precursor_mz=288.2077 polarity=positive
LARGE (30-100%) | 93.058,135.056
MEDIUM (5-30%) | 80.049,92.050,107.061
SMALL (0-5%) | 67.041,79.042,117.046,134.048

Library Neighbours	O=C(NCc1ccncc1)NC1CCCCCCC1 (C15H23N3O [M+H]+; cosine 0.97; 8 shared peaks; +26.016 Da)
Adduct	[M+H]+
Candidate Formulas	C17H25N3O (+2.3 ppm), C15H30NO2P (-3.5 ppm), C7H23F2N9O (+3.7 ppm), C16H30ClNO (-4.1 ppm), C12H25F4N3 (+6.8 ppm); 8 CHNOPSFCl formulas within 10 ppm
Formula	C17H25N3O
Smiles	C=CCN(CC1CCCCC1)C(=O)NCc1ccncc1
Name	3-(cyclohexylmethyl)-3-(prop-2-en-1-yl)-1-[(pyridin-4-yl)methyl]urea
Instrument	Bruker timsTOF Pro 2
Collision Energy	60 eV
Ccs	179.2
